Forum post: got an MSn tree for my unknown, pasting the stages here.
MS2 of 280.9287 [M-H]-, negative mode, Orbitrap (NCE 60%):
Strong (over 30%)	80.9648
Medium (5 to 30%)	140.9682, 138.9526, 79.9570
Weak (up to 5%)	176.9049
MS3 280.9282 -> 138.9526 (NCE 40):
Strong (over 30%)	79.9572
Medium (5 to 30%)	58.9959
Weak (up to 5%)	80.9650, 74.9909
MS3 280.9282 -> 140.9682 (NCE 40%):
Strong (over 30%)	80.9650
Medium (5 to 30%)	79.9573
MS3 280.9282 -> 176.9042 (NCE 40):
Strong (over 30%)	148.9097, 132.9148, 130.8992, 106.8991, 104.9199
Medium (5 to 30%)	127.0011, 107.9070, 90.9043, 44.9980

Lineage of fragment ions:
C4H9O6S4- -(C2H6O3S2)-> C2H3O3S2-
C4H9O6S4- -(C2H4O3S2)-> C2H5O3S2-
{"formula": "C4H10O6S4", "class": "Organosulfonic acids and derivatives", "smiles": "O=S(=O)(O)CCSSCCS(=O)(=O)O"}
